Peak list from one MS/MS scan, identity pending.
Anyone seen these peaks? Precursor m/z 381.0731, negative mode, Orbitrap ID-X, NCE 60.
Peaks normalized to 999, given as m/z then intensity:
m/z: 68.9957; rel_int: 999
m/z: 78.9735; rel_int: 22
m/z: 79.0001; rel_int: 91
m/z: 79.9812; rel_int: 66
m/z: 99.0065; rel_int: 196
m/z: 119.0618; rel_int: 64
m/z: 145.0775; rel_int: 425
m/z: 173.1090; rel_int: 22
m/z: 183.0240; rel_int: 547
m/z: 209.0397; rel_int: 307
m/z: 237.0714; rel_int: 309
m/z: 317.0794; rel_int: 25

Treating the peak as [M-H]- leaves a neutral of 381.0731 + 1.0073 = 382.0804 Da.
There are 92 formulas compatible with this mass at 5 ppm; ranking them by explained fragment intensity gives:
C14H17F3N2O5S -1.7 ppm, 100%
C12H19F5N2O2S2 -1.1 ppm, 84%
C11H15F5N2O7 +1.1 ppm, 80%
C15H10F4N6O2 +0.6 ppm, 79%
Fragment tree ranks C14H17F3N2O5S first (-1.7 ppm, RDBE 6).
Sub-formulas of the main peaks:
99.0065 C2H2F3O-, loss of C12H14N2O4S
79.9812 H2NO2S-, loss of C14H14F3NO3
79.0001 C2HF2O-, loss of C12H15FN2O4S
68.9957 CF3-, loss of C13H16N2O5S
Which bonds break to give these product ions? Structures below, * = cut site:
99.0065 *OCC(F)(F)F
79.9812 *S(N)(=O)=O
68.9957 *C(F)(F)F
The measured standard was 5-sulfamoyl-2-[3-(2,2,2-trifluoroethoxy)piperidin-1-yl]benzoic acid (C14H17F3N2O5S), SMILES NS(=O)(=O)c1ccc(N2CCCC(OCC(F)(F)F)C2)c(C(=O)O)c1.
